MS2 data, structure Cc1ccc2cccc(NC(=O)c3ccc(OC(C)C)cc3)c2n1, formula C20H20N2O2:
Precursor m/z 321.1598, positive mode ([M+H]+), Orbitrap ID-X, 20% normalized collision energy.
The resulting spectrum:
strong (>30%): 163.0754 [C10H11O2+]
medium (5-30%): 121.0284 [C7H5O2+] 321.1599 [C20H21N2O2+]
weak (<5%): 303.1494 [C20H19N2O+]
